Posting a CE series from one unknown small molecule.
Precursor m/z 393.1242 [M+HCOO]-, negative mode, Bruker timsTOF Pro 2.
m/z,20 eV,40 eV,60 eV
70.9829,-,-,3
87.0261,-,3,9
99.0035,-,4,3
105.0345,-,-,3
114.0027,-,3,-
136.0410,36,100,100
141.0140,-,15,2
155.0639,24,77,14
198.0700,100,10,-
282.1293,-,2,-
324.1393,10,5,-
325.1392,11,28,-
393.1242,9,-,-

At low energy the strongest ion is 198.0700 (C8H12N3OS-), but at high energy 136.0410 (C7H6NO2-) outgrows it.
{"formula": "C16H20N4O3S", "smiles": "N(C(=O)NCCc1ccc([N+](=O)[O-])cc1)C(C)c1csc(CC)n1"}
